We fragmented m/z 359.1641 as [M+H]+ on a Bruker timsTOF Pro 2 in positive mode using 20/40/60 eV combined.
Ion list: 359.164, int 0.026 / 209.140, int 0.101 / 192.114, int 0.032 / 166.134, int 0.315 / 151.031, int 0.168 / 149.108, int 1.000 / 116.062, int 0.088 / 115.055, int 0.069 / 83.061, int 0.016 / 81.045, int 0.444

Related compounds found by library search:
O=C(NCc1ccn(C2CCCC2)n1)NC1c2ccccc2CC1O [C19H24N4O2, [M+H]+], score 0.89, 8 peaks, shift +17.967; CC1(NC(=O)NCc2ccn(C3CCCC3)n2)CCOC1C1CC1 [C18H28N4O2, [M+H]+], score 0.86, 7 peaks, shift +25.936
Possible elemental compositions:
C19H23ClN4O (+2.2 ppm), C18H23N4O2P (+2.7 ppm), C15H31ClO5S (-3.5 ppm), C15H27N4O2PS (-6.7 ppm), C15H25F3O6 (-9.8 ppm); 75 CHNOPSFCl formulas within 10 ppm
Which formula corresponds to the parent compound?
C19H23ClN4O
Proposed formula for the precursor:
C19H24ClN4O+
Assigned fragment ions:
209.140 C10H17N4O+; 166.134 C9H16N3+; 151.031 C9H8Cl+; 149.108 C9H13N2+; 81.045 C4H5N2+
Which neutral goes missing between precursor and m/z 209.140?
C9H7Cl
Annotated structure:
O=C(NCc1ccn(C2CCCC2)n1)NC1CCc2c(Cl)cccc21
